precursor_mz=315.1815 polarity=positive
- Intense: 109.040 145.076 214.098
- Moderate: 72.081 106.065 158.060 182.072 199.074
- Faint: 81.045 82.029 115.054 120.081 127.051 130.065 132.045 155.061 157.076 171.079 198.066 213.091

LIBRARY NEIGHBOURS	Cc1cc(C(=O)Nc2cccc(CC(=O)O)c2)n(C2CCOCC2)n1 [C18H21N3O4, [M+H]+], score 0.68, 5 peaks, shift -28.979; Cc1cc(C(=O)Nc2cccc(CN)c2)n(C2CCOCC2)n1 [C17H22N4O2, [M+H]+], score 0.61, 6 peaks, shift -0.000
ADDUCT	[M+H]+
CANDIDATE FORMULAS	C17H22N4O2 (-0.2 ppm), C8H24FN8O2P (-0.5 ppm), C16H26O6 (+4.1 ppm), C10H19FN10O (+4.7 ppm), C14H28F2O3S (+4.8 ppm); 16 CHNOPSFCl formulas within 5 ppm
FORMULA	C17H22N4O2
PRECURSOR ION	C17H23N4O2+
FRAGMENTS	214.098 C12H12N3O+; 145.076 C9H9N2+; 109.040 C5H5N2O+
GROUPS	amide; methoxy; aniline nitrogen; benzene ring; pyrimidine
SMILES	COc1ccnc(Nc2ccc(CN(C(C)=O)C(C)C)cc2)n1
NAME	N-({4-[(4-methoxypyrimidin-2-yl)amino]phenyl}methyl)-N-(propan-2-yl)acetamide
INSTRUMENT	Orbitrap ID-X
COLLISION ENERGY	60% (normalized)
